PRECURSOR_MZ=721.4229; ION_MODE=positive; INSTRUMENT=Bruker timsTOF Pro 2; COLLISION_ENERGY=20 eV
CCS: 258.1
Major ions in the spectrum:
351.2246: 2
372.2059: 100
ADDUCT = [2M+Na]+
FORMULA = C19H28FN3O2
PRECURSOR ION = C38H56F2N6NaO4+
FRAGMENTS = 372.2059 C19H28FN3NaO2+
